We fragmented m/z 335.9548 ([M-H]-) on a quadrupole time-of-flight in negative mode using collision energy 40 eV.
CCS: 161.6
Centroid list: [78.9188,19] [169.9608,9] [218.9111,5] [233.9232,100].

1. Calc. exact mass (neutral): 336.9620
2. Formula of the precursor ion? C10H11BrNO5S-
3. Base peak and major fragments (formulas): 233.9232 C6H5BrNO2S-, 218.9111 C6H4BrO2S-, 78.9188 Br-
4. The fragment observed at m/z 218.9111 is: C6H4BrO2S-
5. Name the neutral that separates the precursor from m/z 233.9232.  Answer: C4H6O3
6. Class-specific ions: 78.9188 = bromide
7. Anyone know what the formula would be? C10H12BrNO5S
8. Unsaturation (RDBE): 5
9. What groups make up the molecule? carboxylic acid, alcohol, sulfonamide, benzene ring, aryl bromide
10. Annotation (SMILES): CC(O)(CNS(=O)(=O)c1ccc(Br)cc1)C(=O)O
